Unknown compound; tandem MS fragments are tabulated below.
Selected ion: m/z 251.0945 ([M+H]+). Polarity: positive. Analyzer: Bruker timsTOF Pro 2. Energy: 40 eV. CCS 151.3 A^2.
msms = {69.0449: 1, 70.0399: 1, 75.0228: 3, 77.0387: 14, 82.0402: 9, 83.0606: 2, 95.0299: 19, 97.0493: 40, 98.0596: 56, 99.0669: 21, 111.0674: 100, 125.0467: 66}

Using [M+H]+, the arithmetic 251.0945 - 1.0073 gives 250.0872 Da for M.
18 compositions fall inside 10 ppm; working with C11H11FN4O2 (+2.5 ppm; RDBE 8).
How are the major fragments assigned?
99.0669 C3H7N4+, loss of C8H5FO2
97.0493 C3H5N4+, loss of C8H7FO2
95.0299 C6H4F+, loss of C5H8N4O2
82.0402 C3H4N3+, loss of C8H8FNO2
77.0387 C6H5+, loss of C5H7FN4O2; phenyl
Correct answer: Cn1cnnc1NC(=O)COc1ccccc1F with formula C11H11FN4O2
